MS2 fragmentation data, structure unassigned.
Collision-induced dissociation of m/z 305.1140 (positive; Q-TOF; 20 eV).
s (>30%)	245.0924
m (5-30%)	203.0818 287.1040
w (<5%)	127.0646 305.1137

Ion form [M+H]+; neutral M computed as 305.1140 - 1.0073 = 304.1067.
49 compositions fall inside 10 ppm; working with C15H16N2O5 (+2.6 ppm; RDBE 9).
MS2 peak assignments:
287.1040 C15H15N2O4+, loss of water (H2O)
245.0924 C13H13N2O3+, loss of acetic acid (C2H4O2)
203.0818 C11H11N2O2+, loss of C4H6O3
127.0646 C6H9NO2+, loss of C9H8NO3
Portions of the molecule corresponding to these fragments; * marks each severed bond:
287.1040 *C(=O)CC1COCCN1C(=O)COc1ccc(C#N)cc1
245.0924 *C1COCCN1C(=O)COc1ccc(C#N)cc1
203.0818 *CCN(*)C(=O)COc1ccc(C#N)cc1
Best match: C(=O)(COc1ccc(C#N)cc1)N1CCOCC1CC(=O)O [C15H16N2O5]
FYI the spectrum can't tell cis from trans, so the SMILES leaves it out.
